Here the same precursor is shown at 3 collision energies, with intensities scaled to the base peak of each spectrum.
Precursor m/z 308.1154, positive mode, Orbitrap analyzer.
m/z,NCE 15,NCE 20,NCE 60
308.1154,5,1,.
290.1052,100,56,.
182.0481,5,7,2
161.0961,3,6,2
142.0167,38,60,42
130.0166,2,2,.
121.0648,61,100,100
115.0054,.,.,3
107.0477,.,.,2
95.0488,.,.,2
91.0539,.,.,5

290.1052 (C15H17ClN3O+) dominates at low energy and 121.0648 (C8H9O+) at high energy.
Which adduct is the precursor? [M+H]+
Annotate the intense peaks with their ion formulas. 290.1052 C15H17ClN3O+, 142.0167 C5H5ClN3+, 121.0648 C8H9O+
Formula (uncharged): C15H18ClN3O2
In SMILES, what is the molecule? COc1ccc(CC(C)(O)CNc2ncc(Cl)cn2)cc1
